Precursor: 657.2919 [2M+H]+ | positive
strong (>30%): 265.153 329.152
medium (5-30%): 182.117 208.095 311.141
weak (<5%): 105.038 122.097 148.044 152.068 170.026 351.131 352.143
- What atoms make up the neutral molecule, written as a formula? C13H23F3N2O2S
- Annotate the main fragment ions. 265.153 C12H20F3N2O+, 208.095 C9H13F3NO+, 152.068 C6H9F3N+
- Identified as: N-(1-methanesulfinylpropan-2-yl)-3,3-dimethyl-4-(trifluoromethyl)piperidine-1-carboxamide
- Canonical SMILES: O=S(C)CC(C)NC(=O)N1CCC(C(F)(F)F)C(C)(C)C1
- Instrument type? Bruker timsTOF Pro 2
- Which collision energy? 20/40/60 eV combined
- CCS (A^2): 241.8
